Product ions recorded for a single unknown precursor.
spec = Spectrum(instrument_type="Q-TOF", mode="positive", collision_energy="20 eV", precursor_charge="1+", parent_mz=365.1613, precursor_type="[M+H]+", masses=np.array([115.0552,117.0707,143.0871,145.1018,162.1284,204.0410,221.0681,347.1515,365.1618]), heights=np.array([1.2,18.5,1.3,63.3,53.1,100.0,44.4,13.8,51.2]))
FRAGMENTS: 347.1515 C20H19N4O2+, 221.0681 C9H9N4O3+, 204.0410 C9H6N3O3+, 162.1284 C11H16N+, 145.1018 C11H13+, 117.0707 C9H9+
FORMULA: C20H20N4O3
RDBE: 13
SMILES: Cc1ccccc1C1(CNC(=O)c2cc(C)c3c(=O)[nH]c(O)nc3n2)CC1
